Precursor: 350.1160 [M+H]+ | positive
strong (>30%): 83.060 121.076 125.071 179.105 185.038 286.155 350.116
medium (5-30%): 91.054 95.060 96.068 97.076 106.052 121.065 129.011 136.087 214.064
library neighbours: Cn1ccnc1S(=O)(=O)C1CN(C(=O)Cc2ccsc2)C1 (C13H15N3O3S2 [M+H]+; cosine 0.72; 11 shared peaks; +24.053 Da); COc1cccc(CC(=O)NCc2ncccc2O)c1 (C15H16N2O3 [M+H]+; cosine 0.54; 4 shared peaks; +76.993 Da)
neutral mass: 349.1096
formula: C16H19N3O4S
precursor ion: C16H20N3O4S+
fragments: 185.038 C7H9N2O2S+, 91.054 C7H7+, 83.060 C4H7N2+
rdbe: 9
smiles: Cc1ccccc1OCC(=O)N1CC(S(=O)(=O)c2nccn2C)C1
instrument: Orbitrap ID-X, MSn scans merged into one pseudo-MS2
collision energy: merged NCE 20/30/40/60
